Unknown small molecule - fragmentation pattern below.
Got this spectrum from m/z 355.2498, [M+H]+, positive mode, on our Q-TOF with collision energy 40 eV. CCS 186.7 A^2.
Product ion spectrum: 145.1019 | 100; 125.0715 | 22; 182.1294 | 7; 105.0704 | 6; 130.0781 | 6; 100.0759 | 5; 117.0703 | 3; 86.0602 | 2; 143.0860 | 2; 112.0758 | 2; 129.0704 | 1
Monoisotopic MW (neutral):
354.2420
Any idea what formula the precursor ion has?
C21H31N4O+
Identify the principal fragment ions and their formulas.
182.1294 C9H16N3O+, 145.1019 C11H13+, 130.0781 C10H10+, 125.0715 C6H9N2O+, 117.0703 C9H9+, 105.0704 C8H9+, 100.0759 C5H10NO+
Suggest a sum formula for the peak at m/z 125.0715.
C6H9N2O+
Seeing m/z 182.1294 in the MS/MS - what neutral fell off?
C12H15N
Can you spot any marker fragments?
100.0759 = methylene-morpholinium
Molecular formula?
C21H30N4O
double_bond_equivalents:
9
functional_groups:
secondary amine, tertiary amine, benzene ring, morpholine, pyrazole
Structure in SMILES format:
Cc1ccc2c(c1)C(NCC1OCCN(C)C1c1ccnn1C)CCC2
